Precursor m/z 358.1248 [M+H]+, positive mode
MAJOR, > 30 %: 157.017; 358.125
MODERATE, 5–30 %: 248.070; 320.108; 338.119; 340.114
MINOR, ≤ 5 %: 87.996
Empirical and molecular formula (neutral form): C15H18ClF2N5O
Structural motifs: amide, pyrazole, aryl chloride
Please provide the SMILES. Cc1c(Cl)c(C(=O)Nc2cc(C3CCC(F)(F)CC3)n[nH]2)nn1C
Molecule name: 4-chloro-N-[3-(4,4-difluorocyclohexyl)-1H-pyrazol-5-yl]-1,5-dimethyl-1H-pyrazole-3-carboxamide
Which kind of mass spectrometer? Bruker timsTOF Pro 2
Which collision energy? 20/40/60 eV combined
Collision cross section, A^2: 189.2
